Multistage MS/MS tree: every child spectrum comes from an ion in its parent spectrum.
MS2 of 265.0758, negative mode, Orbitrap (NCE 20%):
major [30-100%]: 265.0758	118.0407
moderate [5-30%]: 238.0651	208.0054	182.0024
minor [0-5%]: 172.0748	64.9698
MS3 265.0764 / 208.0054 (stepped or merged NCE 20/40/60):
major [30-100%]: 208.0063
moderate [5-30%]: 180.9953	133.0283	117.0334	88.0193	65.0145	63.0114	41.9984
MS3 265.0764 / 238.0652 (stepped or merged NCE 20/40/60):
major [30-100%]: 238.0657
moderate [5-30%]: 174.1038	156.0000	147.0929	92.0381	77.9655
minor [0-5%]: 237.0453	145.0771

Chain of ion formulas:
C11H13N4O2S-, minus C4H9 gives C7H4N4O2S-
C11H13N4O2S-, minus CHN gives C10H12N3O2S-
Determine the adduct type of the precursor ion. [M-H]-. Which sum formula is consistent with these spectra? C11H14N4O2S. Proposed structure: CCC1CC1NS(=O)(=O)c1cnn2ncccc12.
